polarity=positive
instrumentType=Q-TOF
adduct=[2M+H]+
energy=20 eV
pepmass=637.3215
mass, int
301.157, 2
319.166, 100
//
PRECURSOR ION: C34H45N4O8+
FORMULA: C17H22N2O4
GROUPS: carboxylic acid; amide; lactam; benzene ring
SMILES: CN1CCC(C(=O)NCC(C)(C(=O)O)c2ccccc2)CC1=O
